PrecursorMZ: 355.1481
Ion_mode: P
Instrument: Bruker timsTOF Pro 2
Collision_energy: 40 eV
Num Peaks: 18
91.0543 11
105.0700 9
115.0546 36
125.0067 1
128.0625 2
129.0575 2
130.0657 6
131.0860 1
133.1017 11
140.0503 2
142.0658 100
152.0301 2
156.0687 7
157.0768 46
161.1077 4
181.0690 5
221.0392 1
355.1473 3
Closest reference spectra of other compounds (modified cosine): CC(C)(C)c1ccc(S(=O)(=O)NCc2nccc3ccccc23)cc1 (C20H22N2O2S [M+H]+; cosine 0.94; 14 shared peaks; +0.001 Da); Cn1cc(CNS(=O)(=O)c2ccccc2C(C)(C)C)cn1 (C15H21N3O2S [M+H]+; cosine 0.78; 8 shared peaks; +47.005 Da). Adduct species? [M+H]+. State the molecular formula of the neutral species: C20H22N2O2S. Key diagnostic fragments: 91.0543 = benzyl/tropylium. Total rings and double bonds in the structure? 11. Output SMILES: CCC(C)c1ccc(S(=O)(=O)NCc2nccc3ccccc23)cc1.
